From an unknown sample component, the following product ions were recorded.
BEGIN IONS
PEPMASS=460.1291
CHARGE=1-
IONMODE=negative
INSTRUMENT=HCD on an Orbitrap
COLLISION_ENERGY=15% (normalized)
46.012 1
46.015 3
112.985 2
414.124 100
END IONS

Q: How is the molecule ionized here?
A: [M+HCOO]-
Q: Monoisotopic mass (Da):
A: 415.1314
Q: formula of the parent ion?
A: C20H22N5O6S-
Q: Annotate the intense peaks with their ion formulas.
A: 414.124 C19H20N5O4S-
Q: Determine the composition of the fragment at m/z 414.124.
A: C19H20N5O4S-
Q: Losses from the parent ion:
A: CH2O2 (formic acid from the adduct) to 414.124
Q: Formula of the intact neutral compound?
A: C19H21N5O4S
Q: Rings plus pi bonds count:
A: 12
Q: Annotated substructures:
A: amide, sulfone, benzene ring, pyrazole
Q: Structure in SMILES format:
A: C(CC)(CS(=O)(=O)c1ccccc1)NC(=O)c1cnn(-c2ccc(=O)[nH]n2)c1C
